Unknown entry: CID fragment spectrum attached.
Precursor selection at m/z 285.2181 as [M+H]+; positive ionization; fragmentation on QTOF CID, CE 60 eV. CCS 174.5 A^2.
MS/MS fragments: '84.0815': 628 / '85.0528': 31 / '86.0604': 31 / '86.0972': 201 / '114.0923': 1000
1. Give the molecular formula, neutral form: C15H28N2O3
2. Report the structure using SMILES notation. CCN1CCOCC1C(=O)NCC1CC(C)OC(C)C1
